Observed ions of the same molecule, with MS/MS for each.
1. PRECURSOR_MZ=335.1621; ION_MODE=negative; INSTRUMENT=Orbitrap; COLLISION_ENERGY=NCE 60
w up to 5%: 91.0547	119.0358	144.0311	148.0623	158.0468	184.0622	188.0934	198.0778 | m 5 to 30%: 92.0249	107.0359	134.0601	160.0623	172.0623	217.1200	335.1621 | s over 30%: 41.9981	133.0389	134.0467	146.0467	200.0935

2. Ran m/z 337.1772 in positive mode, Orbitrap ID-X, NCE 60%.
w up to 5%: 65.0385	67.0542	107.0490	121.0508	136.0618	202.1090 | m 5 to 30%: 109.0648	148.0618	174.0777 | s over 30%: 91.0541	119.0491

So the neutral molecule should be 336.1694 from 335.1621 as [M-H]-, 336.1699 from 337.1772 as [M+H]+.
formula	C18H20N6O
fragments	from the [M+H]+ precursor, 174.0777 C8H8N5+, 148.0618 C6H6N5+, 119.0491 C8H7O+, 107.0490 C7H7O+, 91.0541 C7H7+
smiles	Cc1ccccc1C(=O)NC1CCN(c2ncnc3nc[nH]c23)CC1
